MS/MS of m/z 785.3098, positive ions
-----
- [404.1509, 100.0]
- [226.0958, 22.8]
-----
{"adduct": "[2M+Na]+", "formula": "C20H20FN5O2", "precursor_ion": "C40H40F2N10NaO4+", "instrument": "Bruker timsTOF Pro 2", "collision_energy": "60 eV", "ccs": "255.4"}
